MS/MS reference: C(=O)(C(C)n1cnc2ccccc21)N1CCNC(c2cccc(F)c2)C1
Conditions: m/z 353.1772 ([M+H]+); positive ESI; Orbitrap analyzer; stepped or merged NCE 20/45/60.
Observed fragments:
[353.177,100],
[179.098,67],
[150.071,35],
[123.060,14],
[207.129,14],
[56.049,13],
[85.076,12],
[119.060,10]
